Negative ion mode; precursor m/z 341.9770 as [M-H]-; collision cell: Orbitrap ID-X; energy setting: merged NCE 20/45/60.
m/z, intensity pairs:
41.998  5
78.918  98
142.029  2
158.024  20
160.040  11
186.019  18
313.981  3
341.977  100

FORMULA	C16H10BrNO3
SMILES	O=C(Nc1ccc2oc(=O)ccc2c1)c1cccc(Br)c1
NAME	3-bromo-N-(2-oxo-2H-chromen-6-yl)benzamide
